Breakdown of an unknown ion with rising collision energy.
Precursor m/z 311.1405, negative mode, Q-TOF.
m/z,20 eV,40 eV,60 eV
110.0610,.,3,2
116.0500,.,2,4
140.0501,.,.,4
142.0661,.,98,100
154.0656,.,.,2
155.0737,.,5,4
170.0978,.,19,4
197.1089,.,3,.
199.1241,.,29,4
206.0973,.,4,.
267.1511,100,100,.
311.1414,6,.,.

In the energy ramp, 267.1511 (C17H19N2O-) starts as the base peak and 142.0661 (C10H8N-) ends as it.
Q: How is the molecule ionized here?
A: [M-H]-
Q: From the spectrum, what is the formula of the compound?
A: C18H20N2O3
Q: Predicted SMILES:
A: O=C(O)C1(C(=O)N2CCC(c3c[nH]c4ccccc34)CC2)CC1
